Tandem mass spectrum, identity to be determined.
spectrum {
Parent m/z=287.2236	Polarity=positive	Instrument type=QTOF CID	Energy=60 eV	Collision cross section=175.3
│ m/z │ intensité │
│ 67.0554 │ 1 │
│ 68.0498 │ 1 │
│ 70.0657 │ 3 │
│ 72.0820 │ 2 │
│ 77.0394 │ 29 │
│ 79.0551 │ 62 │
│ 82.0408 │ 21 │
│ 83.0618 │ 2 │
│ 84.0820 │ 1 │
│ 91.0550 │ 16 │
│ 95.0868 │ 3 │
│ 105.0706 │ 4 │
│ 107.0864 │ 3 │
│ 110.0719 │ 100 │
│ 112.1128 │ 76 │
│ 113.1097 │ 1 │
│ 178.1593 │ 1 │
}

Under [M+H]+, neutral M equals 287.2236 - 1.0073 = 286.2163 Da.
For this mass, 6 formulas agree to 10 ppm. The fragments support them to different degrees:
C14H27FN4O -2.0 ppm, 83%
C17H26N4 +2.0 ppm, 98%
C7H24F2N10 +3.4 ppm, 2%
C16H31ClN2 -4.4 ppm, 26%
C14H30N4S -9.8 ppm, 83%
Fragments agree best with C17H26N4, which has 7 rings plus double bonds and a +2.0 ppm error.
Interpretation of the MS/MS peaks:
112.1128 C7H14N+, loss of C10H13N3
110.0719 C5H8N3+, loss of C12H19N
82.0408 C3H4N3+, loss of C14H23N
79.0551 C6H7+, loss of C11H20N4
77.0394 C6H5+, loss of C11H22N4
Assign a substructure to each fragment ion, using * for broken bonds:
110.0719 *c1nnc2n1CCC2
79.0551 *CC1C=CC(*)C1
77.0394 *CC1C=CC(*)C1
Our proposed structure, CC(C)C(NCC1CC2C=CC1C2)c1nnc2n1CCC2, matches the formula C17H26N4.
